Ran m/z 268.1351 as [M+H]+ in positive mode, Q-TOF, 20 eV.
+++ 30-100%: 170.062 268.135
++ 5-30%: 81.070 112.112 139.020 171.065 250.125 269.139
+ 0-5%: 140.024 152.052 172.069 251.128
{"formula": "C14H18FNO3", "smiles": "CN(C(=O)c1ccc(O)cc1F)C1CCC(O)CC1"}
